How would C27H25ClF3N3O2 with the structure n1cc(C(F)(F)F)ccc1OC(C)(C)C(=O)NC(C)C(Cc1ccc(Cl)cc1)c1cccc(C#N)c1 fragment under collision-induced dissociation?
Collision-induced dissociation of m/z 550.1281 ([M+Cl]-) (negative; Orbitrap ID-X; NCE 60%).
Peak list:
major: 162.0171 [C6H3F3NO-] | moderate: 102.0346 [C7H4N-] | minor: 142.0108 [C6H2F2NO-]; 238.0434; 240.0589
